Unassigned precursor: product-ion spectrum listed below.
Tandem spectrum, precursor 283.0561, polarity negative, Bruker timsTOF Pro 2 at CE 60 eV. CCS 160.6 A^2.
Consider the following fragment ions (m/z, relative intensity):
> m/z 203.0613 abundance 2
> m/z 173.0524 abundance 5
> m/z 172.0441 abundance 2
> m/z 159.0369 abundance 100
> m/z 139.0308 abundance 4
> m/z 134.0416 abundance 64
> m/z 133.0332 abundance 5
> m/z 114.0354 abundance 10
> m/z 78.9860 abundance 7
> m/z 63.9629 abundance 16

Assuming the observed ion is [M-H]-, M is 283.0561 + 1.0073 = 284.0634 Da.
formula_candidates=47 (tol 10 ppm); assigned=C12H13FN2O3S; error=+1.0 ppm; rdbe=7
Proposed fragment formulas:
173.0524 C10H6FN2-, loss of C2H6O3S
159.0369 C9H4FN2-, loss of C3H8O3S
134.0416 C8H5FN-, loss of C4H7NO3S
114.0354 C8H4N-, loss of C4H8FNO3S
78.9860 CH3O2S-, loss of C11H9FN2O
63.9629 O2S-, loss of C12H12FN2O
Identified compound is 5-fluoro-N-(2-methanesulfonylethyl)-1H-indole-3-carboxamide; C12H13FN2O3S; CS(=O)(=O)CCNC(=O)c1c[nH]c2ccc(F)cc12
